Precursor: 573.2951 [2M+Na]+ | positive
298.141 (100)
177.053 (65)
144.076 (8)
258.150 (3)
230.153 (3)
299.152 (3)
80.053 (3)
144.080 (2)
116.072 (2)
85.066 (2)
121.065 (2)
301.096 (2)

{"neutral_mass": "275.1521", "formula": "C16H21NO3", "smiles": "Cc1cccc(NC(=O)CC2(C(=O)O)CCCC2)c1C", "name": "1-{[(2,3-dimethylphenyl)carbamoyl]methyl}cyclopentane-1-carboxylic acid", "instrument": "Bruker timsTOF Pro 2", "collision_energy": "60 eV", "ccs": "232.4"}
